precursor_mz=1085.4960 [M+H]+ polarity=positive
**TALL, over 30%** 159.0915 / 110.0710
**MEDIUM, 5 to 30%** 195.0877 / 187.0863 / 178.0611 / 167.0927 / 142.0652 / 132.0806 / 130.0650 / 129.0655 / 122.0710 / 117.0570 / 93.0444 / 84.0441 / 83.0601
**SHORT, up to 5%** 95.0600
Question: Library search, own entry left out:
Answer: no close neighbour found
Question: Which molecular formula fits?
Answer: C51H68N14O11S
Question: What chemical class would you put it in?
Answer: Carboxylic acids and derivatives
Question: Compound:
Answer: litorin
Question: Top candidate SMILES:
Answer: CSCCC(NC(=O)C(Cc1ccccc1)NC(=O)C(Cc1cnc[nH]1)NC(=O)CNC(=O)C(NC(=O)C(C)NC(=O)C(Cc1c[nH]c2ccccc12)NC(=O)C(CCC(N)=O)NC(=O)C1CCC(=O)N1)C(C)C)C(N)=O
Question: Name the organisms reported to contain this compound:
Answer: Litoria aurea
Question: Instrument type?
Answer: Orbitrap ID-X
Question: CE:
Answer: 60% (normalized)
